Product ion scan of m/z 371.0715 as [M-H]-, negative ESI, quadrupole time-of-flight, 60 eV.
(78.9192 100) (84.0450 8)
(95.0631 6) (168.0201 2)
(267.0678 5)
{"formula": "C14H21BrN4O3", "groups": "amide, alcohol, secondary amine, pyridine, morpholine, aryl bromide", "smiles": "CN(C)c1ncc(Br)cc1C(=O)NCC1(CO)COCCN1"}
